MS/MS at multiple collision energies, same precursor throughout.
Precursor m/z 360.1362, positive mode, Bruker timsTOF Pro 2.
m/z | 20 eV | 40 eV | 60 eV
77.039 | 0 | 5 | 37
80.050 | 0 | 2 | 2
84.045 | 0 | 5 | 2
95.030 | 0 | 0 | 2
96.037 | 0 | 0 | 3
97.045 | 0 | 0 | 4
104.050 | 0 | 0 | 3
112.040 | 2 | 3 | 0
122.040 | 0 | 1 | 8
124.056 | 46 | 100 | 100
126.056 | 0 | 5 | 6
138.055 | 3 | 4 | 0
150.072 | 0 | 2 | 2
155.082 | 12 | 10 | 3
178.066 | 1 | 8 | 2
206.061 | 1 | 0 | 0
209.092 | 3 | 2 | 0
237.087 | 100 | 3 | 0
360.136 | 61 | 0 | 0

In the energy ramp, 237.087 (C11H13N2O4+) starts as the base peak and 124.056 (C7H7FN+) ends as it.
{"adduct": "[M+H]+", "formula": "C18H18FN3O4", "smiles": "O=C(C1CC(=O)N(c2ccccc2F)C1)N1CC(c2cc(CO)on2)C1"}
